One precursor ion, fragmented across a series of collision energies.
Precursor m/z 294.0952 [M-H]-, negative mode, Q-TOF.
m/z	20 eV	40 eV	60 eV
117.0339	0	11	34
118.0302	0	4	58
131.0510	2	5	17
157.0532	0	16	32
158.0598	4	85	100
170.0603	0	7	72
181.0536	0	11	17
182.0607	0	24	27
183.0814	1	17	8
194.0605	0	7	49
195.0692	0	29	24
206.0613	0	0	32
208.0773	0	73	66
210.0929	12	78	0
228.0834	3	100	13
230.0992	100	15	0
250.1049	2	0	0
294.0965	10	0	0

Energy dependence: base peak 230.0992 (C14H13FNO-) at low CE -> 158.0598 (C10H8NO-) at high CE.
- Major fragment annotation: 230.0992 C14H13FNO-; 228.0834 C14H11FNO-; 210.0929 C14H12NO-; 208.0773 C14H10NO-; 195.0692 C13H9NO-; 183.0814 C13H11O-; 170.0603 C11H8NO-; 158.0598 C10H8NO-
- Chemical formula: C15H15F2NO3
- Can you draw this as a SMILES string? O=C(O)C1CCN(Cc2coc3ccccc23)CC1(F)F
